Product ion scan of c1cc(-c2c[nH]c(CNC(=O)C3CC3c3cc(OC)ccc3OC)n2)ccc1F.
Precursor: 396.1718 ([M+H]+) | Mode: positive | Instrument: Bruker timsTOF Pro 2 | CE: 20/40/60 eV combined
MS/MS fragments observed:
mz,intensity,formula
91.055,10,C7H7+
115.055,5,C9H7+
117.070,5,C9H9+
121.045,18,
121.065,25,C8H9O+
131.050,4,C9H7O+
135.048,4,
145.065,4,C10H9O+
146.073,11,
147.044,5,C9H7O2+
147.080,7,C10H11O+
148.054,4,
149.096,5,C10H13O+
161.060,4,C10H9O2+
162.068,9,
175.067,100,C10H8FN2+
177.091,75,C11H13O2+
192.094,26,C10H11FN3+
205.086,7,C12H13O3+
396.173,59,C22H23FN3O3+
Ion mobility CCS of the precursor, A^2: 204.1
